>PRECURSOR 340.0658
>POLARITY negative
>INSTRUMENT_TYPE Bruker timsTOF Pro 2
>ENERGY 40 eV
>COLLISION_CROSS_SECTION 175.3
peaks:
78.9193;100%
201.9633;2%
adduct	[M-H]-
formula	C14H20BrN3O2
smiles	C1CCC12CC(CO)(CNc1cnn(C)c(=O)c1Br)C2
